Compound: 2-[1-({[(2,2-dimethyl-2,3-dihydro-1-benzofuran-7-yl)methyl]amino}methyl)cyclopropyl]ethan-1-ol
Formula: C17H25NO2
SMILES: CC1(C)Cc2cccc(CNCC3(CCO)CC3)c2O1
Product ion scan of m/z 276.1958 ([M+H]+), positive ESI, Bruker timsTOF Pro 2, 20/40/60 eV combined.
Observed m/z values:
65.039 21 C5H5+
91.055 259 C7H7+
105.070 65 C8H9+
119.050 340 C8H7O+
133.065 20 C9H9O+
161.097 999 C11H13O+
276.196 168 C17H26NO2+
Collision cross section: 166.4
